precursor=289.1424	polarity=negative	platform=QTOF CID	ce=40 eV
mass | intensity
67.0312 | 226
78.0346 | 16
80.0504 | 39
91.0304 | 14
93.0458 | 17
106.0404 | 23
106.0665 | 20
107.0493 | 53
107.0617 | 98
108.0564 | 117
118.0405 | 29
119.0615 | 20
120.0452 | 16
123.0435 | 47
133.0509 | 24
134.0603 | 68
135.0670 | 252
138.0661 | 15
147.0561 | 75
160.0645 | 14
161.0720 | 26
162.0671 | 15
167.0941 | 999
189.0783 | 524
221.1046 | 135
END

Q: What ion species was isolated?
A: [M-H]-
Q: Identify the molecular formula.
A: C13H18N6O2
Q: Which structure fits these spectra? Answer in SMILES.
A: COC1CN(C(=O)CCn2cccn2)CC1c1c[nH]nn1
